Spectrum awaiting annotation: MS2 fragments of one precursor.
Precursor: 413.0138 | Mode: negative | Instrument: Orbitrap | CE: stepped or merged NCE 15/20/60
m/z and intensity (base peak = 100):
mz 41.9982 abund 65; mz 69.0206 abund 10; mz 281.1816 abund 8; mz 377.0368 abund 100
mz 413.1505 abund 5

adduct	[M+Cl]-
precursor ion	C14H15BrClN6O2-
fragments	377.0368 C14H14BrN6O2-, 69.0206 CHN4-
neutral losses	ClH (hydrogen chloride) to 377.0368
formula	C14H15BrN6O2
smiles	n1ncn(Cc2nc(C(Oc3ccc(Br)cc3)C(C)C)no2)n1
